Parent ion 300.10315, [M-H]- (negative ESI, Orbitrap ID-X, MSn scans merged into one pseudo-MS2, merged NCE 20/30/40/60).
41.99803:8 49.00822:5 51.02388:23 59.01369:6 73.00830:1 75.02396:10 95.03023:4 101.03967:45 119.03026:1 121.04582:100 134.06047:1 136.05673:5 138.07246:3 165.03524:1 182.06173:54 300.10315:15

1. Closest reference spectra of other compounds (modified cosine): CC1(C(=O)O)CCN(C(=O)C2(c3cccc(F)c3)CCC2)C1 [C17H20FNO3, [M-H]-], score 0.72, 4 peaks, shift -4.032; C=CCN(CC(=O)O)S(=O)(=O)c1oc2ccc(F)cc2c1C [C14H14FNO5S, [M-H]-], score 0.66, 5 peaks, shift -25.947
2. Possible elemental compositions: C7H14F3N7O3 (-2.0 ppm), C17H16FNO3 (-3.3 ppm), C11H24ClNO4S (-3.4 ppm), C9H18ClF2N5O2 (-4.3 ppm), C15H15F4NO (+4.8 ppm); 22 CHNOPSFCl formulas within 5 ppm
3. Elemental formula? C17H16FNO3
4. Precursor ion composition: C17H15FNO3-
5. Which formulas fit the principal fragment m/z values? 182.06173 C9H9FNO2-, 136.05673 C8H7FN-, 121.04582 C8H6F-, 101.03967 C8H5-, 95.03023 C6H4F-, 75.02396 C6H3-, 59.01369 C2H3O2-, 41.99803 CNO-
6. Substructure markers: 59.01369 = acetate or sugar cross-ring ion; 41.99803 = cyanate
7. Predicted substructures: carboxylic acid, amide, benzene ring, aryl fluoride
8. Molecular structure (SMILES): O=C(O)CC(NC(=O)Cc1ccccc1)c1cccc(F)c1
